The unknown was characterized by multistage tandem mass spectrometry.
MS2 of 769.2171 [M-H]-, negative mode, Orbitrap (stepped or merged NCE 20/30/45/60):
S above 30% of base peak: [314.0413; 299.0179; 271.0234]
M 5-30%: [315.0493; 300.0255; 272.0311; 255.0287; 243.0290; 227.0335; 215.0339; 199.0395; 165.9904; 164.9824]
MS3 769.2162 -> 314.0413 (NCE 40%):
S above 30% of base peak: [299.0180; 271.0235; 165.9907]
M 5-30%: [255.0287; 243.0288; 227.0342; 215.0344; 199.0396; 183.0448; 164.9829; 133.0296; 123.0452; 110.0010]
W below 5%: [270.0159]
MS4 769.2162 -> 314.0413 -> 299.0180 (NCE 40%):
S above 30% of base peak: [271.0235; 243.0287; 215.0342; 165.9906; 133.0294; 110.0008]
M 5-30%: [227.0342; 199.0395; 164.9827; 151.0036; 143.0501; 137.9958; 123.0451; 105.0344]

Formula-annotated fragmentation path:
C34H41O20- -(C18H31O13)-> C16H10O7- -(CH3)-> C15H7O7-
- What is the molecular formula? C34H42O20
- Putative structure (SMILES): COc1c(O)cc2oc(-c3ccc(O)cc3)c(OC3OC(COC4OC(C)C(O)C(O)C4O)C(O)C(O)C3OC3OC(C)C(O)C(O)C3O)c(=O)c2c1O
